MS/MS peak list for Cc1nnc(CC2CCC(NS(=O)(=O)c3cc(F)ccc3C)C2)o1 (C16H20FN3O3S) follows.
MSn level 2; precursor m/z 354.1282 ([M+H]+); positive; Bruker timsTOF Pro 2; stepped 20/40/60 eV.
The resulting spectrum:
1) (354.1286 67%)
2) (179.1057 3%)
3) (165.1027 100%)
4) (109.0449 7%)
5) (99.0558 28%)
CCS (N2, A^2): 177.4
